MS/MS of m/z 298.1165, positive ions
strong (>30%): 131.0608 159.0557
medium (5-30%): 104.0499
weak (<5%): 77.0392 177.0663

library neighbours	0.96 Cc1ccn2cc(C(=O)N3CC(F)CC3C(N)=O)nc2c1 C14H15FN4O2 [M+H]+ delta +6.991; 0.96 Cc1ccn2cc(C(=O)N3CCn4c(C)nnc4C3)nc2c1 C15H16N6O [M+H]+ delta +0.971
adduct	[M+H]+
candidate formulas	C14H14F3N3O (+1.1 ppm), C16H18ClF2N (-1.2 ppm), C10H21FN3O2PS (+5.4 ppm); 31 CHNOPSFCl formulas within 10 ppm
formula	C14H14F3N3O
fragments	159.0557 C9H7N2O+, 131.0608 C8H7N2+
rdbe	8
smiles	Cc1ccn2cc(C(=O)N(CC(F)(F)F)C3CC3)nc2c1
instrument	Bruker timsTOF Pro 2
collision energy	40 eV
ccs	164.3
